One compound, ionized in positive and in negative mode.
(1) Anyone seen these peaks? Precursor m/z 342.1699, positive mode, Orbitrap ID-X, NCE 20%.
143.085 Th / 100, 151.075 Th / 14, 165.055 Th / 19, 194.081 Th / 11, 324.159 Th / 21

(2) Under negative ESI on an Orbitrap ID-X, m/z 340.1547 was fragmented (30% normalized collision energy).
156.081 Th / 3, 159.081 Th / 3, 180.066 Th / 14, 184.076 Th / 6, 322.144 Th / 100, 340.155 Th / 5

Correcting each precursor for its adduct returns 341.1626 from 342.1699 as [M+H]+; 341.1620 from 340.1547 as [M-H]-.
FORMULA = C20H23NO4
FRAGMENTS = from the [M+H]+ precursor, 324.159 C20H22NO3+; 194.081 C10H12NO3+; 165.055 C9H9O3+; 143.085 C11H11+
SMILES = COc1cc(OC)cc(C(=O)NCC2(O)CCc3ccccc3C2)c1
